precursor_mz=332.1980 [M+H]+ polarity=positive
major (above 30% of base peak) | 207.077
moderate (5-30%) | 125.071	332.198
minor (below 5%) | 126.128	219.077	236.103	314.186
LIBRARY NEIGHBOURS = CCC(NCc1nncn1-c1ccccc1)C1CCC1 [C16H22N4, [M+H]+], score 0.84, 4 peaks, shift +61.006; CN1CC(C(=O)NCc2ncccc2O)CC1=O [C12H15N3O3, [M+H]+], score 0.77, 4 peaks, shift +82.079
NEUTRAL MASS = 331.1896
FORMULA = C18H25N3O3
FRAGMENTS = 207.077 C10H11N2O3+; 125.071 C6H9N2O+
RDBE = 8
SMILES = c1nccc(OC)c1NC(=O)C1CC(=O)N(C2CCC(C)CC2)C1
INSTRUMENT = Bruker timsTOF Pro 2
COLLISION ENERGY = 20 eV
CCS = 182.4
